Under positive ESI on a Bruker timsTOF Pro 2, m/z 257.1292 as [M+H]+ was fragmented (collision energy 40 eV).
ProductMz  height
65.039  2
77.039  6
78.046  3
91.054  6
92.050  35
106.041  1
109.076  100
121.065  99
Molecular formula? C15H16N2O2. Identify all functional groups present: amide, methoxy, benzene ring, pyridine. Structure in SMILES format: c1cc(CC(=O)Nc2cc(C)ccn2)ccc1OC. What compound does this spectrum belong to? 2-(4-methoxyphenyl)-N-(4-methylpyridin-2-yl)acetamide.
